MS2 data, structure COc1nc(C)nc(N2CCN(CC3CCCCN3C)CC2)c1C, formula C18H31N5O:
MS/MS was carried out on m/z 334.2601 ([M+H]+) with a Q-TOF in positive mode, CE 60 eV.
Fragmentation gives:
mz,intensity
112.113,100
84.082,12
98.097,11
82.066,4
79.055,4
70.066,3
110.097,3
81.070,2
Collision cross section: 185.7
